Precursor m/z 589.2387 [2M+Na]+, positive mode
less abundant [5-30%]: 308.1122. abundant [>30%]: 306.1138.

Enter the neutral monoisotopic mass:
283.1242
Molecular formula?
C14H21NO3S
Annotate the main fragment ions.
306.1138 C14H21NNaO3S+
Which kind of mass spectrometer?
Bruker timsTOF Pro 2
Collision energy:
40 eV
Collision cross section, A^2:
247.2
